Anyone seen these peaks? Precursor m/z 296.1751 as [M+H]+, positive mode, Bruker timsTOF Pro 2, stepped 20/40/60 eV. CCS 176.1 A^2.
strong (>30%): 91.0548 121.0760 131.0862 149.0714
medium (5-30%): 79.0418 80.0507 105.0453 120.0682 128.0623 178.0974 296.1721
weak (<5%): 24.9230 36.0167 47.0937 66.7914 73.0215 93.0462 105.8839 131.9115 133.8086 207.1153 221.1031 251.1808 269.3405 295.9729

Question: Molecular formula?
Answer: C18H21N3O
Question: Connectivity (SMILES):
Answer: Cn1ncc(C(=O)NCC2CC2c2ccccc2)c1C1CC1
